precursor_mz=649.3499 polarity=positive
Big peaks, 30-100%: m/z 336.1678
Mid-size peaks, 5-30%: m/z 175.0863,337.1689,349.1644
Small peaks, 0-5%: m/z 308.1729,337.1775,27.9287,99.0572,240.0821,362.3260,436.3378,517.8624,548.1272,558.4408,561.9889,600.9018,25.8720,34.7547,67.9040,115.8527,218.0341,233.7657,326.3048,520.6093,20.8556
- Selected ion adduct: [2M+Na]+
- Formula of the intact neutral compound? C18H23N3O2
- Can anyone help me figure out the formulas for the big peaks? 336.1678 C18H23N3NaO2+, 308.1729 C17H23N3NaO+, 175.0863 C10H11N2O+, 99.0572 C4H7N2O+
- Structure, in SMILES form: Cc1ccc(-c2cc(CN(CC(N)=O)C3CCCC3)on2)cc1
- Which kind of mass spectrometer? Bruker timsTOF Pro 2
- Which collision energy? 20/40/60 eV combined
- CCS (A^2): 267.4
